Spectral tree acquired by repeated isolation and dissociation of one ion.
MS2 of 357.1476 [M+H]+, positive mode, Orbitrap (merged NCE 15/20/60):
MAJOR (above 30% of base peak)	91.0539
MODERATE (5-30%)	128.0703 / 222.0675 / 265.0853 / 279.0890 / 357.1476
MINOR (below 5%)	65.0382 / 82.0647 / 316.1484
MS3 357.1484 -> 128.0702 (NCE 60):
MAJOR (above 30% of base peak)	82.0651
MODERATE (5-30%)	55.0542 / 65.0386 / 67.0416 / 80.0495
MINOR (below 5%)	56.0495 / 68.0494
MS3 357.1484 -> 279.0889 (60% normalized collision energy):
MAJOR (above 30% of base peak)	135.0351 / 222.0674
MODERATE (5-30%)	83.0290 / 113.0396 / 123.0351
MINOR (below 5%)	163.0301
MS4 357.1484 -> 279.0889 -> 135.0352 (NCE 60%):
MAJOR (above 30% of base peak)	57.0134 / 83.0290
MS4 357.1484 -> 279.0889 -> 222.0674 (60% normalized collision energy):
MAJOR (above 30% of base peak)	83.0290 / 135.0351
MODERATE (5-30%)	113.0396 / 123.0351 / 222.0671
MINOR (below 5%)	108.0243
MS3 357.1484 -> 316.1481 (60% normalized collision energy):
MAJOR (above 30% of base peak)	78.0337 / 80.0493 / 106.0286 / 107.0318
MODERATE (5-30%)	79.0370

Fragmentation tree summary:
C16H25N2O5S+ -(C10H15NO3S)-> C6H10NO2+
{"formula": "C16H24N2O5S", "smiles": "COCCN(Cc1ccccc1)S(=O)(=O)N1CCC(C(=O)O)CC1"}
